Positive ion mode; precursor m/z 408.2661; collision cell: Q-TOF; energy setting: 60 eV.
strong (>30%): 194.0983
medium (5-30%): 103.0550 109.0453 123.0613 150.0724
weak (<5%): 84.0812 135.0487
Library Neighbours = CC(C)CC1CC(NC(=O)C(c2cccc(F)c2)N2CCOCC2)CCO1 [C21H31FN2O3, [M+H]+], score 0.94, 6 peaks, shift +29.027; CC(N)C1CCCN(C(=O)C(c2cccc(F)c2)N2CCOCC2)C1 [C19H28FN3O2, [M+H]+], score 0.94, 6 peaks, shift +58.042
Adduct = [M+H]+
Formula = C22H34FN3O3
Fragments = 194.0983 C11H13FNO+, 150.0724 C9H9FN+, 109.0453 C7H6F+
Diagnostic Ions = 109.0453 = fluorobenzyl, 84.0812 = tetrahydropyridinium (piperidine type)
Groups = amide; methoxy; tertiary amine; benzene ring; piperidine; morpholine; aryl fluoride
Smiles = COC1CCN(C(C)(C)CNC(=O)C(c2cccc(F)c2)N2CCOCC2)CC1
